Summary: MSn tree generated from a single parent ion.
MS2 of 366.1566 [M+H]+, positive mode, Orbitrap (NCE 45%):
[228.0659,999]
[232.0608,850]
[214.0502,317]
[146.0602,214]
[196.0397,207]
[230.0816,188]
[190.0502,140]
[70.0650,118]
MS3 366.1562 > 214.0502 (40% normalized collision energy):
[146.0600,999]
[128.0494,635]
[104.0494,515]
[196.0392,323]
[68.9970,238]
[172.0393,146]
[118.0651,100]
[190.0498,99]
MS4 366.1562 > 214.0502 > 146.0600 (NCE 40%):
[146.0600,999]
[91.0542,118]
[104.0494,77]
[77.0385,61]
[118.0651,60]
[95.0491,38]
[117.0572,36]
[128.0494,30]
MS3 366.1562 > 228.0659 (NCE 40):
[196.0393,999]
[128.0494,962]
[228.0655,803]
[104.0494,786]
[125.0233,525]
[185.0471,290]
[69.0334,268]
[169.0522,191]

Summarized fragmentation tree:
C19H20N5O3+ -(C7H12N4)-> C12H8NO3+
C19H20N5O3+ -(C6H10N4)-> C13H10NO3+
Neutral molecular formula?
C19H19N5O3
Suggested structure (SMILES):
COc1cc(=O)n(-c2ccccc2)cc1C(=O)N1CCC(n2nccn2)C1
